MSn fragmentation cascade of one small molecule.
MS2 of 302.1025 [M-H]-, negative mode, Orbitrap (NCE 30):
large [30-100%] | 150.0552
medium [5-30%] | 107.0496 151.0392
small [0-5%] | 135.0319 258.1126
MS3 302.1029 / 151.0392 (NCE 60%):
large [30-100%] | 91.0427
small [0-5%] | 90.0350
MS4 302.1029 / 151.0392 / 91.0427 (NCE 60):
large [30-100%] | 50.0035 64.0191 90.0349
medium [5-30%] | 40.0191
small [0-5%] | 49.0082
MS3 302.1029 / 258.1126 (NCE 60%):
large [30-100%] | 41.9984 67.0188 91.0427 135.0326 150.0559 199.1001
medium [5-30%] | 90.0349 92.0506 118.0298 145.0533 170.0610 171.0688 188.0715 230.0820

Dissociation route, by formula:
C16H16NO5-, minus C8H9NO2 gives C8H7O3-
C16H16NO5-, minus CO2 gives C15H16NO3-
Which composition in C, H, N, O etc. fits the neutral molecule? C16H17NO5. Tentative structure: COC(=O)c1ccc(NC(=O)C2CC=CCC2C(=O)O)cc1.
